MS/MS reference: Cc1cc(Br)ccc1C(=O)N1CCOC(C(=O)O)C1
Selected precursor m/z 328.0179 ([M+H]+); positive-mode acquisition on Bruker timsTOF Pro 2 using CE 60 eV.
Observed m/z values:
**BIG PEAKS (30-100%)** 168.9655 [C7H6Br+], 90.0467 [C7H6+]
**MID-SIZE PEAKS (5-30%)** 196.9603 [C8H6BrO+], 89.0392 [C7H5+]
